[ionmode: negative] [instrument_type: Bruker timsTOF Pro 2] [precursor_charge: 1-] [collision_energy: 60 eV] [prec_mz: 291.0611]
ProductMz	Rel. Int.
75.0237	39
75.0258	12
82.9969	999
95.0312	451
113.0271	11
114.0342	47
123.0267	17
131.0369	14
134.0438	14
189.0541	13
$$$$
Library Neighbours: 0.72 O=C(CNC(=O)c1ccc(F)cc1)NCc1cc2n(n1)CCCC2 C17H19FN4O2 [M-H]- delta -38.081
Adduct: [M-H]-
Formula: C14H13FN2O2S
Smiles: O=C(CNC(=O)c1ccc(F)cc1)NCc1cccs1
